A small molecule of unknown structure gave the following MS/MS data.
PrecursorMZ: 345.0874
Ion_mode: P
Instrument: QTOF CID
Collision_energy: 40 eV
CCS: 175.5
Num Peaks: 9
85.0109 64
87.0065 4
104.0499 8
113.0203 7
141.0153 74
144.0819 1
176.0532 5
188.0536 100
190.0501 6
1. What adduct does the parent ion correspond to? [M+H]+
2. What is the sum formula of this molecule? C18H14F2N2OS
3. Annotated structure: O=C(NCCc1csc(-c2ccccc2)n1)c1cccc(F)c1F
